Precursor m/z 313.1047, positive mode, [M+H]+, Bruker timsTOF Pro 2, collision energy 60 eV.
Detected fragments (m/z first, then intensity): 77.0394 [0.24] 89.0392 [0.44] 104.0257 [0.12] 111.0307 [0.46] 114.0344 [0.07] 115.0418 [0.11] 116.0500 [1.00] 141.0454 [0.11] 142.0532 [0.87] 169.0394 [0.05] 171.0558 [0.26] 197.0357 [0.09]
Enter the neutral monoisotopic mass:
312.0971
Elemental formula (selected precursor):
C14H13N6O3+
For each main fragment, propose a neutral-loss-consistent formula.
171.0558 C10H7N2O+, 142.0532 C9H6N2+, 141.0454 C9H5N2+, 111.0307 C3H3N4O+, 77.0394 C6H5+
Give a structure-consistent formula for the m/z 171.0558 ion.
C10H7N2O+
Precursor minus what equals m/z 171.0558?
C4H6N4O2
Marker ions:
77.0394 = phenyl
Elemental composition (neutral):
C14H12N6O3
Hydrogen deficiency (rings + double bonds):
12
Does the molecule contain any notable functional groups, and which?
ester, amide, methoxy, benzene ring, pyrazole
What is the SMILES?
COC(=O)c1cc(C(=O)Nc2nnc[nH]2)n(-c2ccccc2)n1
